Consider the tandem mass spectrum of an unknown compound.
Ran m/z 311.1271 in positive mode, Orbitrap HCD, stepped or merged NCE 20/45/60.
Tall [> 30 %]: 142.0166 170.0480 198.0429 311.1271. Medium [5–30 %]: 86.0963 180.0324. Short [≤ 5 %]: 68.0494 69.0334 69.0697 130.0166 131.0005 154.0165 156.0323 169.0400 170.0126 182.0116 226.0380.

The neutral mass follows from [M+H]+ as 311.1271 - 1.0073 = 310.1198 Da.
Taking C14H19ClN4O2 from the 23 candidates at 5 ppm (+0.5 ppm error, RDBE 7).
Major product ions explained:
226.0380 C9H9ClN3O2+, loss of piperidine (C5H11N)
198.0429 C8H9ClN3O+, loss of C6H11NO
180.0324 C8H7ClN3+, loss of C6H13NO2
170.0480 C7H9ClN3+, loss of C7H11NO2
156.0323 C6H7ClN3+, loss of C8H13NO2
154.0165 C6H5ClN3+, loss of C8H15NO2
142.0166 C5H5ClN3+, loss of C9H15NO2
86.0963 C5H12N+, loss of C9H8ClN3O2
Substructure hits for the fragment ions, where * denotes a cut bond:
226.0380 *C(=O)C1CN(c2ncc(Cl)cn2)CCO1
198.0429 *C1CN(c2ncc(Cl)cn2)CCO1
170.0480 *CCN(C*)c1ncc(Cl)cn1
86.0963 *N1CCCCC1
The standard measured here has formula C14H19ClN4O2 and structure O=C(C1CN(c2ncc(Cl)cn2)CCO1)N1CCCCC1.
